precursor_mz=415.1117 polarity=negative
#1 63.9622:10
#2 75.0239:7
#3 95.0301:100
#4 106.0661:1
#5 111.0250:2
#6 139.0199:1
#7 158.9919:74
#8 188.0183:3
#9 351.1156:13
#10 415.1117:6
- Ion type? [M-H]-
- Write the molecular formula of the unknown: C21H21FN2O4S
- Which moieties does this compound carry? carboxylic acid; sulfonamide; benzene ring; indole; aryl fluoride
- Deduced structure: CN(C1CCc2c(CC(=O)O)c3ccccc3n2C1)S(=O)(=O)c1ccc(F)cc1
- Instrument: Orbitrap ID-X, MSn scans merged into one pseudo-MS2
- Which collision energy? NCE 20/30/40/60 merged
